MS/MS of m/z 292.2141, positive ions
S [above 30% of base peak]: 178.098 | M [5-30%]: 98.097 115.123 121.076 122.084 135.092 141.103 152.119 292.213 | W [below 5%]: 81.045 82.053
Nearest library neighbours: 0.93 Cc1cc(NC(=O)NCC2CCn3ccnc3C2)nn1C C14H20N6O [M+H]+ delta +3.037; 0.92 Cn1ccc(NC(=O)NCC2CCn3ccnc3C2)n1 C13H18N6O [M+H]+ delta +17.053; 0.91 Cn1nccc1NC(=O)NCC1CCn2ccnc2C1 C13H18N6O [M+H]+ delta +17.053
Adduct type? [M+H]+
Formula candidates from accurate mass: C12H26FN5O2 (-0.8 ppm), C15H25N5O (+3.1 ppm), C14H30ClN3O (-3.1 ppm), C15H33NS2 (+4.7 ppm), C12H29N5OS (-8.4 ppm); 7 CHNOPSFCl formulas within 10 ppm
Anyone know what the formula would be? C15H25N5O
Which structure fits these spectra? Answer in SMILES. CN1CCCC1CNC(=O)NCC1CCn2ccnc2C1
Name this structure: 1-({5H,6H,7H,8H-imidazo[1,2-a]pyridin-7-yl}methyl)-3-[(1-methylpyrrolidin-2-yl)methyl]urea
Instrument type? Bruker timsTOF Pro 2
CE: 20/40/60 eV combined
CCS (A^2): 162.1
